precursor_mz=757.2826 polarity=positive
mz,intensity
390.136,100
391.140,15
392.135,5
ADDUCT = [2M+Na]+
FORMULA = C18H23ClFN3O2
RDBE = 8
INSTRUMENT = Bruker timsTOF Pro 2
COLLISION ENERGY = 40 eV
CCS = 261.2
